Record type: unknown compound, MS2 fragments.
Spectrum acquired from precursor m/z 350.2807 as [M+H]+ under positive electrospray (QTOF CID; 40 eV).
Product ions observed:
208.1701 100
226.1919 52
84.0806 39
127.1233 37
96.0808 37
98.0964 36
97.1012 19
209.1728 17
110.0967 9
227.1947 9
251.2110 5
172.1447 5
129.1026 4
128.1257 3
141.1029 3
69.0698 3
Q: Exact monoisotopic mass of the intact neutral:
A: 349.2729
Q: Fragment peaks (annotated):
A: 226.1919 C12H24N3O+; 208.1701 C13H22NO+; 84.0806 C5H10N+
Q: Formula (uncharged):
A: C20H35N3O2
Q: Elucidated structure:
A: CC1CN(C(=O)CC2CCCCC2)CC1CNCC(=O)NCC1CC1
Q: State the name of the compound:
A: rac-2-({[(3R,4S)-1-(2-cyclohexylacetyl)-4-methylpyrrolidin-3-yl]methyl}amino)-N-(cyclopropylmethyl)acetamide
